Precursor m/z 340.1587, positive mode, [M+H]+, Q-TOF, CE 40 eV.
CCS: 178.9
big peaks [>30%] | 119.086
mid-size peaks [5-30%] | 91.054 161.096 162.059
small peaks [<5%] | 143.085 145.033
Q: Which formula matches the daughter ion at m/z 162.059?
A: C6H12NO2S+
Q: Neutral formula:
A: C17H25NO4S
Q: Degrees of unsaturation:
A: 6
Q: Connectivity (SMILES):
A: C(=O)(CC(C)(C)c1ccccc1)NCC1(O)CCS(=O)(=O)CC1
